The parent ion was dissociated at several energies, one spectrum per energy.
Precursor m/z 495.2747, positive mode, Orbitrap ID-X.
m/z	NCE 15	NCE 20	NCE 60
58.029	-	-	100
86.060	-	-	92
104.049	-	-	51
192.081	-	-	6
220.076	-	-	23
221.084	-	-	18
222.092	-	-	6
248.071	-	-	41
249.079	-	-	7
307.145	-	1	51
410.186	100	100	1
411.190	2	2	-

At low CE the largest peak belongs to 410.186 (C26H24N3O2+); by high CE, 58.029 (C2H4NO+) is largest.
What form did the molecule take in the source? [M+H]+. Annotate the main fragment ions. 410.186 C26H24N3O2+; 248.071 C16H10NO2+; 220.076 C15H10NO+; 104.049 C7H6N+; 86.060 C4H8NO+; 58.029 C2H4NO+. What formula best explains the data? C31H34N4O2. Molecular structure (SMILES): CCN(C)C(=O)c1ccc2c(C(=Nc3ccc(CN4CCCCC4)cc3)c3ccccc3)c(O)[nH]c2c1.
